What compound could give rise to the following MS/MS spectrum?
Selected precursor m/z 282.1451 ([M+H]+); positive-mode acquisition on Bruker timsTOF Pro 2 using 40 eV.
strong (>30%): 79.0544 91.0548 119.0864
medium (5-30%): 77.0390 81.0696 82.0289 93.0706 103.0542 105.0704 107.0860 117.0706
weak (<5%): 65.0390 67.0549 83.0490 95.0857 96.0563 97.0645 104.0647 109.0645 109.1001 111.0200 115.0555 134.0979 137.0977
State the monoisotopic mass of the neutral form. 281.1376
Composition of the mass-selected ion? C13H20N3O4+
Annotated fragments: 119.0864 C9H11+; 91.0548 C7H7+; 79.0544 C6H7+
Which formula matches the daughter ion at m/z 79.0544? C6H7+
To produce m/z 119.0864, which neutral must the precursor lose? C4H9N3O4
Assigned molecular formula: C13H19N3O4
Equivalents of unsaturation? 6
Identify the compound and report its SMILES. C(=O)(NCC1CCC2(CCOCC2)O1)c1noc(C)n1
